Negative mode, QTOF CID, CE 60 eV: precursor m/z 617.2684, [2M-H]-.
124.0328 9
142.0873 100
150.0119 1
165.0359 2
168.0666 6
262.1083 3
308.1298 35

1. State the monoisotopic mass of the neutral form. 309.1376
2. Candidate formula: C16H20FNO4
3. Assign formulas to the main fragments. 168.0666 C8H10NO3-; 142.0873 C7H12NO2-; 124.0328 C7H5FO-
4. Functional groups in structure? carboxylic acid; amide; methoxy; benzene ring; aryl fluoride
5. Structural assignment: COc1ccc(CC(=O)NC2CCC(C(=O)O)CC2)cc1F
